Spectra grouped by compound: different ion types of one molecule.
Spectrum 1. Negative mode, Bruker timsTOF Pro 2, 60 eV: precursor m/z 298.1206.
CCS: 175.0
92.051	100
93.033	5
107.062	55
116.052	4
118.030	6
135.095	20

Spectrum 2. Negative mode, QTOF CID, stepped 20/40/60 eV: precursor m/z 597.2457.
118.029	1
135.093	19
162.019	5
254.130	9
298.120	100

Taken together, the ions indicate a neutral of 299.1279 from 298.1206 as [M-H]-, 299.1265 from 597.2457 as [2M-H]-.
1. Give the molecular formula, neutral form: C16H17N3O3
2. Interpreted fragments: from the [M-H]- precursor, 135.095 C8H11N2-; 118.030 C7H4NO-; 116.052 C8H6N-; 92.051 C6H6N-
3. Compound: 3-[2-methyl-4-(propan-2-yl)pyrimidine-5-amido]benzoic acid
4. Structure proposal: Cc1ncc(C(=O)Nc2cccc(C(=O)O)c2)c(C(C)C)n1
